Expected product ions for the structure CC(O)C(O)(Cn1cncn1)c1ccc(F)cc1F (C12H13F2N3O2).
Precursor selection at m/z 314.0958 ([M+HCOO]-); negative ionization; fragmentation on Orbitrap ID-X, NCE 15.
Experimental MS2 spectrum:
44.9977  7%; 68.0248  18% "C2H2N3-"; 154.0613  100%; 268.0892  35% "C12H12F2N3O2-"
